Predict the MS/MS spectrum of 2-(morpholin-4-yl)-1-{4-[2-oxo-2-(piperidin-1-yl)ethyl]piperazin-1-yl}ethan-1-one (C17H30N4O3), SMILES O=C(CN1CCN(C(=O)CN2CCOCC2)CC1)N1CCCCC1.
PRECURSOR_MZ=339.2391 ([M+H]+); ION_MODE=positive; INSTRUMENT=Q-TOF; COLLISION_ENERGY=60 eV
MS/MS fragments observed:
70.0656; 91 (C4H8N+)
72.0812; 43 (C4H10N+)
98.0605; 121 (C5H8NO+)
100.0762; 1000 (C5H10NO+)
CCS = 180.4
